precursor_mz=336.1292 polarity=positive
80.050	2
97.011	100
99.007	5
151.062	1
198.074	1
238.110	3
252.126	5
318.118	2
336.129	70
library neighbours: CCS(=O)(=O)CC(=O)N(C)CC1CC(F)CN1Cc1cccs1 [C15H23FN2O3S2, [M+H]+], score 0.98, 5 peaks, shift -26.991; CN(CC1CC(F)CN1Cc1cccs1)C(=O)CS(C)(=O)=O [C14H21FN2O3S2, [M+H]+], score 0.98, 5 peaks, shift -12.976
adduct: [M+H]+
formula: C15H18FN5OS
smiles: Nc1nccnc1C(=O)NCC1CC(F)CN1Cc1cccs1
instrument: Bruker timsTOF Pro 2
collision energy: 20 eV
ccs: 172.4
